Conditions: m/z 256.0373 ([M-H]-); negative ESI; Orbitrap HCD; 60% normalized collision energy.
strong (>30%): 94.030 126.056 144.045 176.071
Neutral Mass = 257.0455
Precursor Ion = C11H11ClNO4-
Fragments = 176.071 C10H10NO2-; 144.045 C9H6NO-
Formula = C11H12ClNO4
Rdbe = 6
Groups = carboxylic acid; amide; methoxy; benzene ring; aryl chloride
Smiles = COC(C)C(=O)Nc1ccc(Cl)c(C(=O)O)c1
